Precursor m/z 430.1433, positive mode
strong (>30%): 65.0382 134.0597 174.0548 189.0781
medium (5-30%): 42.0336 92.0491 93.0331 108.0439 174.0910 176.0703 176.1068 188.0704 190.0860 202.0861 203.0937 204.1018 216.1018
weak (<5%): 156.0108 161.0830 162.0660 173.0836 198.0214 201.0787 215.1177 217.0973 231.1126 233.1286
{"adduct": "[M+H]+", "formula": "C21H23N3O5S", "fragments": "204.1018 C12H14NO2+; 190.0860 C11H12NO2+; 189.0781 C11H11NO2+; 174.0548 C10H8NO2+; 134.0597 C8H8NO+; 108.0439 C6H6NO+; 93.0331 C6H5O+; 65.0382 C5H5+", "name": "N-[4-({5-METHOXY-1-METHYL-2-OXO-1,2-DIHYDROSPIRO[INDOLE-3,3'-PYRROLIDIN]-1'-YL}SULFONYL)PHENYL]ACETAMIDE", "smiles": "COc1ccc2c(c1)C1(CCN(S(=O)(=O)c3ccc(NC(C)=O)cc3)C1)C(=O)N2C", "instrument": "Orbitrap ID-X", "collision_energy": "NCE 60%"}
